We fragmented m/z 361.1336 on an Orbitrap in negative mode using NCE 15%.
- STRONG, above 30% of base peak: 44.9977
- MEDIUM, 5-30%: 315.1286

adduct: [M+HCOO]-
formula: C16H20N4OS
precursor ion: C17H21N4O3S-
groups: amide; piperidine; thiophene; pyrimidine
smiles: Cc1csc(C(=O)N2CCC(Nc3cc(C)ncn3)CC2)c1
name: 6-methyl-N-[1-(4-methylthiophene-2-carbonyl)piperidin-4-yl]pyrimidin-4-amine
